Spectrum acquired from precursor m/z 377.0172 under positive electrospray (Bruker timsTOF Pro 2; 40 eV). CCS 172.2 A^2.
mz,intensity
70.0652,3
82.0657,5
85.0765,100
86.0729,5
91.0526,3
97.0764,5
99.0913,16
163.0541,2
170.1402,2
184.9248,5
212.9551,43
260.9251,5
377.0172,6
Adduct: [M+H]+
Formula: C13H17BrN2O4S
Smiles: CC1CN(S(=O)(=O)c2cc3c(cc2Br)OCCO3)CCN1
